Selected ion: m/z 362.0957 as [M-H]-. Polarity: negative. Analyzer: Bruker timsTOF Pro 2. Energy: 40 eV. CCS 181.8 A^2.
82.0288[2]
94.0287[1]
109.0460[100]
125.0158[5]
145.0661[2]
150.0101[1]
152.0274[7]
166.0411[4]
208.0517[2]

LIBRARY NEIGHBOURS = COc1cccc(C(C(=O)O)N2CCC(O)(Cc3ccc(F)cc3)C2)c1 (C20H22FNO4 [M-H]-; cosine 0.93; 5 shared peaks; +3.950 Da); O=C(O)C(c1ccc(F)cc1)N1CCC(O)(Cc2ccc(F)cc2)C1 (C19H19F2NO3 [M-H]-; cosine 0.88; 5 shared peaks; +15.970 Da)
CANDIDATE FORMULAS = C13H20ClFN5O2P (+0.7 ppm), C19H19ClFNO3 (-2.1 ppm), C12H24ClFNO6P (+4.4 ppm), C9H16F3N5O7 (+7.7 ppm), C11H24Cl2FN5OS (-9.1 ppm); 110 CHNOPSFCl formulas within 10 ppm
FORMULA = C19H19ClFNO3
PRECURSOR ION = C19H18ClFNO3-
SMILES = O=C(O)c1cccc(CN2CCC(O)(Cc3ccc(F)cc3)C2)c1Cl
